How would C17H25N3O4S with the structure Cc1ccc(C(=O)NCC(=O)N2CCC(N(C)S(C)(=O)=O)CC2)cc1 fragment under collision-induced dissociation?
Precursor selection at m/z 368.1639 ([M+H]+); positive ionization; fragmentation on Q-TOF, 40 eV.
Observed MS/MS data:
84.0807 324
91.0540 167
119.0496 999
176.0707 26
193.1014 27
